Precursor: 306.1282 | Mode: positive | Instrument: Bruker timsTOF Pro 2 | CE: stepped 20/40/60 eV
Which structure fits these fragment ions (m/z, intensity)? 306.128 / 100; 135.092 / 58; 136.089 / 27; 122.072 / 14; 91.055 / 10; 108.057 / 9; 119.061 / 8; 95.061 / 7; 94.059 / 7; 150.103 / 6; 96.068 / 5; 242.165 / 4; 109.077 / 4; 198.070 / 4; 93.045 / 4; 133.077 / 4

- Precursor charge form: [M+H]+
- Which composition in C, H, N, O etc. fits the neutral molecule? C15H19N3O2S
- Groups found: sulfonamide; benzene ring; pyrazole
- Structure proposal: Cn1cc2c(n1)CCCC2NS(=O)(=O)Cc1ccccc1
